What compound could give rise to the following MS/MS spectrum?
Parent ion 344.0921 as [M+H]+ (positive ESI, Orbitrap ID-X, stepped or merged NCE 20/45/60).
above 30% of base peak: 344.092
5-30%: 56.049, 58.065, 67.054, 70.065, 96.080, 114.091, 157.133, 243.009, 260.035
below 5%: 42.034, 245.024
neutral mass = 343.0854
formula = C15H19Cl2N3O2
groups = tertiary amine; urea; benzene ring; aryl chloride
name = 1-(3,4-Dichlorophenyl)-3-[1-(oxan-4-yl)azetidin-3-yl]urea
smiles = O=C(Nc1ccc(Cl)c(Cl)c1)NC1CN(C2CCOCC2)C1
